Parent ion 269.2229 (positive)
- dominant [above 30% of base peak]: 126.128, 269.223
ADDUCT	[M+H]+
FORMULA	C15H28N2O2
FRAGMENTS	126.128 C8H16N+
SMILES	CC(C)(C(=O)N1CCC(CCO)C1)N1CCCCC1
INSTRUMENT	Bruker timsTOF Pro 2
COLLISION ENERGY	20 eV
CCS	165.1
